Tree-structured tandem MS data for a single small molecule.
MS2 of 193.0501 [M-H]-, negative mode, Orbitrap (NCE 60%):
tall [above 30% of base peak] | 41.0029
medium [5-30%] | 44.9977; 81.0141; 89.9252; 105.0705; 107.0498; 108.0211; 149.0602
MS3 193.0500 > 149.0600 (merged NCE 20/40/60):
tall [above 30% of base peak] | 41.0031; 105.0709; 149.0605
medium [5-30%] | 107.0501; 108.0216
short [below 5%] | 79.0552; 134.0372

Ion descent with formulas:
C10H9O4- -(CO2)-> C9H9O2-
Predicted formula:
C10H10O4
Structure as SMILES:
OC(=O)C1COc2cc(O)ccc2C1
